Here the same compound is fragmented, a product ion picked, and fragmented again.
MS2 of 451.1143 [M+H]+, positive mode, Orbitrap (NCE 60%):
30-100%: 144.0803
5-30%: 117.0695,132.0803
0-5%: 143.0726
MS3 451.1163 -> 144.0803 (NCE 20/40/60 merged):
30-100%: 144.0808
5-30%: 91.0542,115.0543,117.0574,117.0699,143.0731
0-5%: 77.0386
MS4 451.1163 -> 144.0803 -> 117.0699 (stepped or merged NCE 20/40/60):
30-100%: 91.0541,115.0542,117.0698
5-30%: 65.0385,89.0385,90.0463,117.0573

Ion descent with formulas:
C21H24FN2O4S2+ -(C11H14FNO4S2)-> C10H10N+ -(CHN)-> C9H9+
FORMULA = C21H23FN2O4S2
SMILES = Cc1cc(S(=O)(=O)C2CS(=O)(=O)CC2NCCc2c[nH]c3ccccc23)ccc1F
